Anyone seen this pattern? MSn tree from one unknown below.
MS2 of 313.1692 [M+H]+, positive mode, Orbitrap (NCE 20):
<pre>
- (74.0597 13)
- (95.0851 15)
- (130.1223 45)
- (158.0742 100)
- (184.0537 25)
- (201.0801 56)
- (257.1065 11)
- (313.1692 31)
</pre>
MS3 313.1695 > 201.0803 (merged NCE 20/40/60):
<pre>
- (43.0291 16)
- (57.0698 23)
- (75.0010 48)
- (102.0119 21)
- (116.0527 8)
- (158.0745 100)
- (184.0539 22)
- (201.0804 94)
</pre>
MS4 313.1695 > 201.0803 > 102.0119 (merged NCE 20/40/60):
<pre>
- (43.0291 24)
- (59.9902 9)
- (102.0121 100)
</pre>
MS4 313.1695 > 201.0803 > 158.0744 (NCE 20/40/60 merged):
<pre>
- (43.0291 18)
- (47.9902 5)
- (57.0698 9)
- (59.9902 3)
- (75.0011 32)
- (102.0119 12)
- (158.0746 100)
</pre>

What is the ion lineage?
C14H25N4O2S+ -(C7H12O)-> C7H13N4OS+ -(C5H9NO)-> C2H4N3S+
C14H25N4O2S+ -(C7H12O)-> C7H13N4OS+ -(CHNO)-> C6H12N3S+
formula	C14H24N4O2S
smiles	C(C)(C)(C)c1nnc(NC(=O)NC2CCOC(C)(C)C2)s1
